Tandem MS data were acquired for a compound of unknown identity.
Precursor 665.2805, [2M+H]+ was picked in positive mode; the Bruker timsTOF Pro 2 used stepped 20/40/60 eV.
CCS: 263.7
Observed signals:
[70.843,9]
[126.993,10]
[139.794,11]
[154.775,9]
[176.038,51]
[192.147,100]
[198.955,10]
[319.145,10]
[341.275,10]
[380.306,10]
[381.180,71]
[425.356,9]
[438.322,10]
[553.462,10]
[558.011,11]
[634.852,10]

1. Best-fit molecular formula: C17H20N2O5
2. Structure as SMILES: CC1CCC(NC(=O)c2ccc3c(c2)NC(=O)CO3)(C(=O)O)CC1
3. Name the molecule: 4-methyl-1-(3-oxo-3,4-dihydro-2H-1,4-benzoxazine-6-amido)cyclohexane-1-carboxylic acid
